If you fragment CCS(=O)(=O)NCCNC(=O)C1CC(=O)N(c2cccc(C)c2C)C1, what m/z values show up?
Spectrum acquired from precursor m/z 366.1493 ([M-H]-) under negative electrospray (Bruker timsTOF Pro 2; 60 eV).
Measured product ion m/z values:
No. MZ Height
1 61.9701 5
2 63.9623 5
3 78.9733 16
4 79.9813 40
5 98.0248 100
6 108.0127 25
7 110.0254 28
8 120.0809 2
Collision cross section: 191.3
